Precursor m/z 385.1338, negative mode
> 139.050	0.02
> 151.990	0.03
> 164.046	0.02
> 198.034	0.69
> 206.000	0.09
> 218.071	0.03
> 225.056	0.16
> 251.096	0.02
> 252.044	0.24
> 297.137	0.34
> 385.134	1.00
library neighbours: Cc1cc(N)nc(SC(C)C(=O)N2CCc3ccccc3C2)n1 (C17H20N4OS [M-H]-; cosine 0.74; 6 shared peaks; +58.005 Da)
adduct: [M-H]-
neutral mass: 386.1413
formula: C19H22N4O3S
fragments: 252.044 C10H10N3O3S-; 198.034 C7H8N3O2S-
smiles: c1nc(SC(C)C(=O)N2CCc3ccccc3C2)nc(N)c1C(=O)OCC
instrument: Bruker timsTOF Pro 2
collision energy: 20 eV
ccs: 195.4
